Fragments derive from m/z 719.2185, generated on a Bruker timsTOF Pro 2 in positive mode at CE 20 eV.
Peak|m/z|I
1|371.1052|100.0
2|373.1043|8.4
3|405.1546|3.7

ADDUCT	[2M+Na]+
FORMULA	C17H20N2O4S
PRECURSOR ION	C34H40N4NaO8S2+
